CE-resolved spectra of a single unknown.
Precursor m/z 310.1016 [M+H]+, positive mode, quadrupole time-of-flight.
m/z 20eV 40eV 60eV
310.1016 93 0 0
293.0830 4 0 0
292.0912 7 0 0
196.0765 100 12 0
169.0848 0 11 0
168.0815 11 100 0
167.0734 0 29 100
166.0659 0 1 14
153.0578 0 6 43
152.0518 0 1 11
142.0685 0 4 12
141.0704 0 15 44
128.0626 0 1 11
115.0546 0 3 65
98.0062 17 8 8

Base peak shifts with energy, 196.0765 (C13H10NO+) first, then 167.0734 (C12H9N+) at the top of the ramp.
{"fragments": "196.0765 C13H10NO+; 168.0815 C12H10N+; 167.0734 C12H9N+; 166.0659 C12H8N+; 153.0578 C11H7N+; 98.0062 C4H4NS+", "formula": "C17H15N3OS", "smiles": "Cc1ccc(-c2cncc(C(=O)NCc3cscn3)c2)cc1"}
